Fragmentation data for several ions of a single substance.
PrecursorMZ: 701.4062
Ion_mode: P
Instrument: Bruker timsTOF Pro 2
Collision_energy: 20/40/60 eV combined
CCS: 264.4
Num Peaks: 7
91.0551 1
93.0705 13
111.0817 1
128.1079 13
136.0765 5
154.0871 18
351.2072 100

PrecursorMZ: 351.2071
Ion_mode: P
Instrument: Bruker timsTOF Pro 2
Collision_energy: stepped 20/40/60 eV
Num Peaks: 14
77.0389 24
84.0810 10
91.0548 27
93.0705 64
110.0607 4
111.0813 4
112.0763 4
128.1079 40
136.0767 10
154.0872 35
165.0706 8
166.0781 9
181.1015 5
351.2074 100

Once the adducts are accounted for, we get 350.1995 from 701.4062 as [2M+H]+, 350.1998 from 351.2071 as [M+H]+.
{"formula": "C22H26N2O2", "fragments": "from the [2M+H]+ precursor, 351.2072 C22H27N2O2+, 154.0871 C8H12NO2+, 136.0765 C8H10NO+, 128.1079 C7H14NO+, 93.0705 C7H9+", "smiles": "O=C(NCCc1cccc(-c2ccccc2)c1)N1C2CCC1CC(O)C2"}
